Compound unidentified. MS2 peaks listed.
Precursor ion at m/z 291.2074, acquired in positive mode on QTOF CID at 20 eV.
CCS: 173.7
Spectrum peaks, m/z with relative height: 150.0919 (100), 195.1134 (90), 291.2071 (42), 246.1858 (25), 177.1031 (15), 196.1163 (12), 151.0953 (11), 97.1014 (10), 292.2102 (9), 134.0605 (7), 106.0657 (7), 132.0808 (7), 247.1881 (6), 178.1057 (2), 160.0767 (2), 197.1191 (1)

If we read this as [M+H]+, the neutral should be 291.2074 - 1.0073 = 290.2001 Da.
8 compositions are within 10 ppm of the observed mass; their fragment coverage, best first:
C17H26N2O2 +2.4 ppm, 86%
C12H27ClN6 +5.3 ppm, 74%
C10H26N8S 0.0 ppm, 33%
Second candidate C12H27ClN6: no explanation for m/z 246.1858. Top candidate C17H26N2O2: C16H24NO+.
Preferred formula C17H26N2O2 -- +2.4 ppm, RDBE 6, strongest fragment support.
Going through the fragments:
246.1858 C16H24NO+, loss of formamide (or NH3 + CO) (CH3NO)
195.1134 C10H15N2O2+, loss of C7H12
177.1031 C10H13N2O+, loss of C7H14O
150.0919 C9H12NO+, loss of C8H15NO
134.0605 C8H8NO+, loss of C9H19NO
106.0657 C7H8N+, loss of C10H19NO2
97.1014 C7H13+, loss of C10H14N2O2
Here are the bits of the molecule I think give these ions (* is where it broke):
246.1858 *C(NCCOC1CCCCC1C)c1ccccc1
195.1134 *OCCNC(C(N)=O)c1ccccc1
177.1031 *CCNC(C(N)=O)c1ccccc1
150.0919 *OCCNC(*)c1ccccc1
The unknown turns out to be 2-({2-[(2-methylcyclohexyl)oxy]ethyl}amino)-2-phenylacetamide; its formula is C17H26N2O2 and its SMILES is CC1CCCCC1OCCNC(C(N)=O)c1ccccc1.
